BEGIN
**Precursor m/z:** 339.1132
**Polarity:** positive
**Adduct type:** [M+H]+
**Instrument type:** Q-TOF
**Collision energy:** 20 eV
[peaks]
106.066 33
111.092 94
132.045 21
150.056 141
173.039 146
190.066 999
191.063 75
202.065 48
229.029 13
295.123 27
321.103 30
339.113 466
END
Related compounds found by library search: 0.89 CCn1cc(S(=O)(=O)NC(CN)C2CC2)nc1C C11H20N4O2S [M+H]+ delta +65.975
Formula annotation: C14H18N4O4S
Annotated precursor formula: C14H19N4O4S+
What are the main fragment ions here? 321.103 C14H17N4O3S+; 202.065 C7H12N3O2S+; 150.056 C8H8NO2+; 111.092 C6H11N2+; 106.066 C7H8N+
What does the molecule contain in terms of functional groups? carboxylic acid, sulfonamide, pyridine, imidazole
Tentative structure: O=C(O)c1cccc(CCNS(=O)(=O)c2cn(CC)c(C)n2)n1
